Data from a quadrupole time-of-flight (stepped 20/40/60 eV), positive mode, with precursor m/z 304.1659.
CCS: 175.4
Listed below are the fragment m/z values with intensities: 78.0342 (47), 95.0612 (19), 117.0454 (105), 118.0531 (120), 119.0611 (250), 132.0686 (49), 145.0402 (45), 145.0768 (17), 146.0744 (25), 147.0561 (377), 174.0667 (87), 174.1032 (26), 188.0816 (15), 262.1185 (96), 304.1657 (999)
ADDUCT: [M+H]+
FORMULA: C16H21N3O3
SMILES: CC(C)OCC1CN(C(=O)c2ccc3nccn3c2)CCO1
